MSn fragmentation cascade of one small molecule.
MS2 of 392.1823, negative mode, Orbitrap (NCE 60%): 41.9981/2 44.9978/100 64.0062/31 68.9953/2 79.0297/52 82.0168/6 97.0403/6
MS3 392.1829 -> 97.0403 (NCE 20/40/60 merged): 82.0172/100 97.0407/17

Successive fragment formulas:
C19H26N3O6- -(C15H21NO5)-> C4H5N2O-
{"adduct": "[M+HCOO]-", "formula": "C18H25N3O4", "smiles": "CCCCOc1ccc(C(C)NC(=O)c2cc(=O)[nH]n2C)cc1OC"}
